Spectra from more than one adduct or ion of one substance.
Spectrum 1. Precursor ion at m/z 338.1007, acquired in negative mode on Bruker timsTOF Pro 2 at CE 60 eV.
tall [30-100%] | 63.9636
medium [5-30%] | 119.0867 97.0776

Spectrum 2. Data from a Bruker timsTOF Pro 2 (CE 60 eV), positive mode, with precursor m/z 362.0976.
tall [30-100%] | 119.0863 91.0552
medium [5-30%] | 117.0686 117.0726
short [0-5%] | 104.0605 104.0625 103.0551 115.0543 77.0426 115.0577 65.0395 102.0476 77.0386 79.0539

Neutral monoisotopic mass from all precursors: 339.1080 from 338.1007 as [M-H]-, 339.1084 from 362.0976 as [M+Na]+.
{"formula": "C15H21N3O2S2", "fragments": "from the [M-H]- precursor, 119.0867 C9H11-; 63.9636 O2S-", "smiles": "Cc1cccc(C)c1CS(=O)(=O)c1nnc(NCC(C)C)s1"}
